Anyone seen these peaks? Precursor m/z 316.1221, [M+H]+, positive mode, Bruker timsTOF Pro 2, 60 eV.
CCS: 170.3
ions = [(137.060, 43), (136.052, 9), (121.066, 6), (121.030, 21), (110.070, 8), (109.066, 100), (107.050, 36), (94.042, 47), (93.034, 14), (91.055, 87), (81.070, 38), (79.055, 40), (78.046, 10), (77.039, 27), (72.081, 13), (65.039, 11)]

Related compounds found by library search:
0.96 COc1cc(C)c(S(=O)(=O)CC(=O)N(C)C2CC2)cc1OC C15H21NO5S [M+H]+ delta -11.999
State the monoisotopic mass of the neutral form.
315.1140
Which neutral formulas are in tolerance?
C14H21NO5S (+2.5 ppm), C15H14FN5O2 (+5.3 ppm), C8H22N5O4PS (+5.7 ppm), C14H22ClN3OS (-7.6 ppm); 41 CHNOPSFCl formulas within 10 ppm
What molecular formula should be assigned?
C14H21NO5S
What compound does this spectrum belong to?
2-(4,5-dimethoxy-2-methylbenzenesulfonyl)-N,N-dimethylpropanamide
Q: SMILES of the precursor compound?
COc1cc(C)c(S(=O)(=O)C(C)C(=O)N(C)C)cc1OC
